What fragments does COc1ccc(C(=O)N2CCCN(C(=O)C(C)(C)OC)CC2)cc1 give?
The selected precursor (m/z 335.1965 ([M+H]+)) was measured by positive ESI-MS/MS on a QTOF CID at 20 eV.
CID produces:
* 135.0448,1000 [C8H7O2+]
* 303.1713,330 [C17H23N2O3+]
* 235.1450,113 [C13H19N2O2+]
* 335.1972,60 [C18H27N2O4+]
* 73.0658,21 [C4H9O+]
Collision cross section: 176.3
